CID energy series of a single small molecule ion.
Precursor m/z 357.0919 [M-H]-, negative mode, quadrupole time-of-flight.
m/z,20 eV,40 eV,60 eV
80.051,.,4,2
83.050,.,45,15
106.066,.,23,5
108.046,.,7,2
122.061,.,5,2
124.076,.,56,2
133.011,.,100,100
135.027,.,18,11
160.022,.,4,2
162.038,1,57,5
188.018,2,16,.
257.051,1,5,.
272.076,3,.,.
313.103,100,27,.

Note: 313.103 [C17H17N2O2S-] is the top peak at low CE, replaced by 133.011 [C8H5S-] once the energy is high.
Formula: C18H18N2O4S
Smiles: Cc1noc(C)c1C(C)C(=O)NCc1c(C(=O)O)sc2ccccc12
